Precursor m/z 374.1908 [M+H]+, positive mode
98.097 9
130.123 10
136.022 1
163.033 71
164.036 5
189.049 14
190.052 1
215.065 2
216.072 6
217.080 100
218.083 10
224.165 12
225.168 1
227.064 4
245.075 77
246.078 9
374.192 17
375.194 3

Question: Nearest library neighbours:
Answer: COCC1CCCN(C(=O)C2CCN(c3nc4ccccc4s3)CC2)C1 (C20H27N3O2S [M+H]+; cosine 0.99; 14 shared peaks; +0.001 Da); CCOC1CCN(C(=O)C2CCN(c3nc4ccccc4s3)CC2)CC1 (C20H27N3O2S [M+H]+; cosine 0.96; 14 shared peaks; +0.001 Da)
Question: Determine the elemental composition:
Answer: C20H27N3O2S
Question: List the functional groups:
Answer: amide, methoxy, benzene ring, piperidine, thiazole
Question: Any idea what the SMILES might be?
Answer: COCC1CCN(C(=O)C2CCN(c3nc4ccccc4s3)CC2)CC1
Question: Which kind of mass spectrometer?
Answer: Bruker timsTOF Pro 2
Question: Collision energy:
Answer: 40 eV
Question: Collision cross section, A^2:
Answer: 191.8
